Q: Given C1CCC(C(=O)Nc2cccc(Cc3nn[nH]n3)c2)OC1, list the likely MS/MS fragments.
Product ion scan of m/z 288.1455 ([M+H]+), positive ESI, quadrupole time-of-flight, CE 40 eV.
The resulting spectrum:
peak_mz <- c(67.055, 79.055, 83.050, 85.066, 91.055, 93.058, 106.066, 108.081, 111.045, 120.081, 130.065, 131.073, 134.061, 144.081, 145.101, 146.060, 146.097, 158.060, 172.113, 190.123)
int <- c(11, 10, 17, 56, 27, 6, 100, 93, 23, 8, 12, 14, 20, 16, 19, 7, 23, 7, 8, 75)
Collision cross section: 169.8
